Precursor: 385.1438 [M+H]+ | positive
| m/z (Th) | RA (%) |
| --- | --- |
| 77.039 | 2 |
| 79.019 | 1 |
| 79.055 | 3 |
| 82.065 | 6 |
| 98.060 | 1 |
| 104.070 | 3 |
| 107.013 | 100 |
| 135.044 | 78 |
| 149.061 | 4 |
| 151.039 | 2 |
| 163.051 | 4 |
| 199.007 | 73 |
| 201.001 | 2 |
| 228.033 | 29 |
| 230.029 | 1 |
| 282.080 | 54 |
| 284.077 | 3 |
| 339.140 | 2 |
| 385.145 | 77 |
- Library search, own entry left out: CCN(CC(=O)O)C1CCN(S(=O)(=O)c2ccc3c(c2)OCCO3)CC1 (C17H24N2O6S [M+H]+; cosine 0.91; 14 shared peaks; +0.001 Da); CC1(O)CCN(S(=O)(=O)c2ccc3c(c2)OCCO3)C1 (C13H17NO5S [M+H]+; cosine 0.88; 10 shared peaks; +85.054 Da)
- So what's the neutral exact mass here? 384.1355
- Possible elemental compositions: C11H25F4N4O2PS (-1.8 ppm), C17H24N2O6S (+2.6 ppm), C13H15F3N10O (-4.5 ppm), C10H18F6N6O3 (+5.4 ppm), C10H21FN8O5S (+6.7 ppm); 126 CHNOPSFCl formulas within 10 ppm
- Neutral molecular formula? C17H24N2O6S
- SMILES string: CCN(CC(=O)O)C1CCN(S(=O)(=O)c2cccc3c2OCCO3)CC1
- Which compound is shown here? 2-{[1-(2,3-dihydro-1,4-benzodioxine-5-sulfonyl)piperidin-4-yl](ethyl)amino}acetic acid
- Which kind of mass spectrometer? Bruker timsTOF Pro 2
- Energy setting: 20/40/60 eV combined
- CCS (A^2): 185.0
